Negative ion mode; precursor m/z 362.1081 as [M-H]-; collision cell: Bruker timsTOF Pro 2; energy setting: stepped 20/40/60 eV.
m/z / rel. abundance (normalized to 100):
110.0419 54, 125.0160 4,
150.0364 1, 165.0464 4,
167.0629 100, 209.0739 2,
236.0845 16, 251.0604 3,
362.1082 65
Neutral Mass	363.1150
Precursor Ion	C18H18ClFN3O2-
Fragments	167.0629 C8H8FN2O-; 165.0464 C8H6FN2O-; 125.0160 C7H6Cl-; 110.0419 C6H5FN-
Formula	C18H19ClFN3O2
Rdbe	10
Groups	amide; tertiary amine; benzene ring; aryl fluoride; aryl chloride
Smiles	CN(CC(=O)NCC(=O)Nc1ccc(F)cc1)Cc1ccccc1Cl
